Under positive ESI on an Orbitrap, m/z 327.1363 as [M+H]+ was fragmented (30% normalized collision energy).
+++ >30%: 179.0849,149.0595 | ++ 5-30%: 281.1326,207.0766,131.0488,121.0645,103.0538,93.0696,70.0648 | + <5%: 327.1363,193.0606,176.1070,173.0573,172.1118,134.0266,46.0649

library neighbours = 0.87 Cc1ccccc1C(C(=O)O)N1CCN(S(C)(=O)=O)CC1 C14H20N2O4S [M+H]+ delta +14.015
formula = C15H22N2O4S
fragments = 281.1326 C14H21N2O2S+, 179.0849 C6H15N2O2S+, 149.0595 C9H9O2+, 131.0488 C9H7O+, 121.0645 C8H9O+, 103.0538 C8H7+, 93.0696 C7H9+, 70.0648 C4H8N+
neutral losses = CH2O2 (formic acid (or H2O + CO)) to 281.1326
diagnostic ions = 70.0648 = pyrrolinium (proline/pyrrolidine immonium)
smiles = CCNS(=O)(=O)C1CCN(C(C(=O)O)c2ccccc2C)C1
